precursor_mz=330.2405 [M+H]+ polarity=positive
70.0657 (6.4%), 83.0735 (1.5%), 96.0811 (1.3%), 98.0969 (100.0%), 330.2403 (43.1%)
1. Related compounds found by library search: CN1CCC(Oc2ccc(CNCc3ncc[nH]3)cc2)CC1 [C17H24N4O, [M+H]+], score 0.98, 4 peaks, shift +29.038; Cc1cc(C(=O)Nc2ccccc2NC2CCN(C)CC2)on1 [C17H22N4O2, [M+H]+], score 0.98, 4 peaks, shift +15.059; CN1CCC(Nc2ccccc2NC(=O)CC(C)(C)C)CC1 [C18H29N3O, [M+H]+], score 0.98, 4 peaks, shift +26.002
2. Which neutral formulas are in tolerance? C19H30F3N (+0.6 ppm), C17H27N7 (+1.3 ppm), C21H31NO2 (-6.9 ppm), C17H32FN3S (+9.5 ppm); 10 CHNOPSFCl formulas within 10 ppm
3. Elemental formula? C17H27N7
4. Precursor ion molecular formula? C17H28N7+
5. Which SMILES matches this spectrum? Cc1nc2ccc(N3CCN(C4CCN(C)CC4)C(C)C3)nn2n1
6. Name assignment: 2-methyl-4-{2-methyl-[1,2,4]triazolo[1,5-b]pyridazin-6-yl}-1-(1-methylpiperidin-4-yl)piperazine
7. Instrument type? Bruker timsTOF Pro 2
8. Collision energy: stepped 20/40/60 eV
9. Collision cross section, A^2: 254.9
